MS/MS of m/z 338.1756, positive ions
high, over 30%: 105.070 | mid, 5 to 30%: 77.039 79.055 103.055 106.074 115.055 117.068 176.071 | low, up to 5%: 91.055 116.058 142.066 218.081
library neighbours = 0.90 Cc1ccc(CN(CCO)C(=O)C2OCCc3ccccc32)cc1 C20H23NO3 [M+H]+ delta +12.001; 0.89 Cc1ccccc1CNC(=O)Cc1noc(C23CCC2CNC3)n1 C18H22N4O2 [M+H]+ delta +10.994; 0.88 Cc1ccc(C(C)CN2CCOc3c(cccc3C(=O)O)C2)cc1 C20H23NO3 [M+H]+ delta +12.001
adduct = [M+H]+
neutral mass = 337.1678
candidate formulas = C13H25ClFN5O2 (+0.7 ppm), C21H23NO3 (+1.6 ppm), C18H24FNO4 (-1.8 ppm), C15H24N5O2P (+4.6 ppm); 35 CHNOPSFCl formulas within 10 ppm
formula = C21H23NO3
fragments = 176.071 C10H10NO2+, 142.066 C10H8N+, 115.055 C9H7+, 105.070 C8H9+, 103.055 C8H7+, 91.055 C7H7+, 79.055 C6H7+, 77.039 C6H5+
rdbe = 11
smiles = Cc1ccc(CC(C)C(=O)N2CCc3ccc(C(=O)O)cc3C2)cc1
instrument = Bruker timsTOF Pro 2
collision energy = 60 eV
ccs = 180.4
